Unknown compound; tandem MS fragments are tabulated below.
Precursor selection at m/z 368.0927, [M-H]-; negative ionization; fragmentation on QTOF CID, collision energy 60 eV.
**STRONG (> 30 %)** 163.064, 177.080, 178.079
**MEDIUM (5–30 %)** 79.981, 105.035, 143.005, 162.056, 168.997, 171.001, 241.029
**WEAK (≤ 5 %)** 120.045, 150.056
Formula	C15H19N3O6S
Smiles	N(C)(C)C(=O)c1cc(S(=O)(=O)NC2CC(=O)N(C)C2=O)ccc1OC
